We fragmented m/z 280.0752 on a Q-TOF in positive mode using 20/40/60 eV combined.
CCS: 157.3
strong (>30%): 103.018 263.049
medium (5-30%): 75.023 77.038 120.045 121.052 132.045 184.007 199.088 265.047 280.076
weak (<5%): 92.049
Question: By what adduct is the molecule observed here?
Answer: [M+H]+
Question: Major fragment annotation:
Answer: 263.049 C12H11N2O3S+, 184.007 C7H6NO3S+, 120.045 C7H6NO+, 103.018 C7H3O+, 75.023 C6H3+
Question: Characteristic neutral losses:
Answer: H3N (ammonia) to 263.049
Question: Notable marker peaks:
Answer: 77.038 = phenyl
Question: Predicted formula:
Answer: C12H13N3O3S
Question: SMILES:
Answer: CC1(C#N)CN(S(=O)(=O)c2ccc(C(N)=O)cc2)C1
Question: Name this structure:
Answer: 4-[(3-cyano-3-methylazetidin-1-yl)sulfonyl]benzamide
